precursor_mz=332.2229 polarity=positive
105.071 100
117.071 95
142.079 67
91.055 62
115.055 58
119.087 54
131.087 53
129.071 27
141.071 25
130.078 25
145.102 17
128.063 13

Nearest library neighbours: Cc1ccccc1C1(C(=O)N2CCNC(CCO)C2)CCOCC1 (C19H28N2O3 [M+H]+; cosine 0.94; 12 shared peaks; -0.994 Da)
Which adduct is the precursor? [M+H]+
Elemental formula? C20H29NO3
Formula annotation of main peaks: 142.079 C11H10+, 131.087 C10H11+, 129.071 C10H9+, 119.087 C9H11+, 117.071 C9H9+, 115.055 C9H7+, 105.071 C8H9+, 91.055 C7H7+
If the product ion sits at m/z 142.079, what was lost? C9H20NO3
Q: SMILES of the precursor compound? COCC1(C)CCN(C(=O)C2(c3ccccc3C)CCOCC2)C1
What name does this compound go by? 3-(methoxymethyl)-3-methyl-1-[4-(2-methylphenyl)oxane-4-carbonyl]pyrrolidine
Which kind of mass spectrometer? Bruker timsTOF Pro 2
Collision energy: 60 eV
Collision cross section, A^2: 172.9
